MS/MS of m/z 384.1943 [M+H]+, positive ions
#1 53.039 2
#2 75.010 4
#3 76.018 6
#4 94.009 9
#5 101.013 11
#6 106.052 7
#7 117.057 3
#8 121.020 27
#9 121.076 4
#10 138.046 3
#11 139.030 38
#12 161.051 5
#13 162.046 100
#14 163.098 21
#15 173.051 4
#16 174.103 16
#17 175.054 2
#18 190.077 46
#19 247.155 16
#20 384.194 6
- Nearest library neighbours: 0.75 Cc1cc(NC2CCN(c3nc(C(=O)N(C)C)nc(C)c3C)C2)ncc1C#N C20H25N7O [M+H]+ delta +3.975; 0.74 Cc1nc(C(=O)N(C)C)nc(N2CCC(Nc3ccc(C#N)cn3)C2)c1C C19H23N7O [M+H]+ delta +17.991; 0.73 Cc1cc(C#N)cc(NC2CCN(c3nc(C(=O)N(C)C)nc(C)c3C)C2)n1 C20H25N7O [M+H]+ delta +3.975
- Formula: C19H22FN7O
- Major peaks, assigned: 247.155 C13H19N4O+; 190.077 C10H9FN3+; 174.103 C10H12N3+; 163.098 C8H11N4+; 162.046 C8H5FN3+; 121.020 C6H2FN2+; 101.013 C6HN2+; 94.009 C5HFN+
- What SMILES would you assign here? Cc1nc(C(=O)N(C)C)nc(N2CCC(Nc3ncc(C#N)cc3F)C2)c1C
- Instrument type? Orbitrap ID-X, MSn scans merged into one pseudo-MS2
- Which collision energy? stepped or merged NCE 20/40/45/60
